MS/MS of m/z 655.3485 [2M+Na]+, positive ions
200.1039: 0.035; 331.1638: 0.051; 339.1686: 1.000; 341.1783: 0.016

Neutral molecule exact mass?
316.1787
Best-fit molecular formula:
C18H24N2O3
Label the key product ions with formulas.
339.1686 C18H24N2NaO3+; 200.1039 C11H15NNaO+
Substructure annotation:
urea, benzene ring
Structure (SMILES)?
O=C(NCc1ccccc1OC1CCC1)NC1CC2CCC1O2
Which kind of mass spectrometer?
Bruker timsTOF Pro 2
CE:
60 eV
CCS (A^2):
257.9
